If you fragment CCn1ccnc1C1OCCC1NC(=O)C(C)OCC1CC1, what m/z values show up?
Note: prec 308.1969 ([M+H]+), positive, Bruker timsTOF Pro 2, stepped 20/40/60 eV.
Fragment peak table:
m/z, I, label
308.1975, 100, C16H26N3O3+
164.1192, 12, C9H14N3+
165.1030, 9, C9H13N2O+
190.1342, 6, C11H16N3+
97.0768, 6, C5H9N2+
182.1297, 5, C9H16N3O+
254.1504, 5, C12H20N3O3+
137.1085, 5, C8H13N2+
152.1186, 5, C8H14N3+
192.1139, 5, C10H14N3O+
208.1450, 4, C11H18N3O+
109.0766, 4, C6H9N2+
290.1860, 4, C16H24N3O2+
137.0719, 4, C7H9N2O+
162.1030, 3, C9H12N3+
151.1232, 3, C9H15N2+
219.1515, 2, 
236.1390, 2, C12H18N3O2+
123.0927, 2, C7H11N2+
111.0921, 2, C6H11N2+
Collision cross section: 175.7
